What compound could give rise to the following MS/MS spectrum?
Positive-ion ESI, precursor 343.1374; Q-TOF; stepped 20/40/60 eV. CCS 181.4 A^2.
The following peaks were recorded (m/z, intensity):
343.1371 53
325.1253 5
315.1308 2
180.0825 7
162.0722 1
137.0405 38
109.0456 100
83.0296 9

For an [M+H]+ ion, the uncharged species has mass 343.1374 - 1.0073 = 342.1301 Da.
Elemental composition C18H16F2N4O (+2.6 ppm, RDBE 12), picked from 67 formulas within 10 ppm.
How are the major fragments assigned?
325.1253 C18H15F2N4+, loss of water (H2O)
137.0405 C8H6FO+, loss of C10H11FN4
Likely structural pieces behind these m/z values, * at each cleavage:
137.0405 *C(=O)c1ccc(C)c(F)c1
Pretty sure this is Cc1ccc(C(=O)Nc2nnn(Cc3ccccc3F)c2C)cc1F - formula checks out as C18H16F2N4O.
